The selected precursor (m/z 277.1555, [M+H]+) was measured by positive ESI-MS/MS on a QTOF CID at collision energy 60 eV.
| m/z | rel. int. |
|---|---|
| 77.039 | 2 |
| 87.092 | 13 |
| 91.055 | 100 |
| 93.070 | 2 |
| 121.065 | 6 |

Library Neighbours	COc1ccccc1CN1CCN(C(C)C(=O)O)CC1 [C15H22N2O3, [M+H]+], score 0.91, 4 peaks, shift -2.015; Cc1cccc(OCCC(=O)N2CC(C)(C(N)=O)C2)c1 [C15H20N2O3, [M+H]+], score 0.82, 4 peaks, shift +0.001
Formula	C15H20N2O3
Fragments	121.065 C8H9O+, 91.055 C7H7+, 87.092 C4H11N2+
Groups	amide; methoxy; benzene ring; piperazine
Smiles	COc1ccccc1CC(=O)N1CCN(C(C)=O)CC1
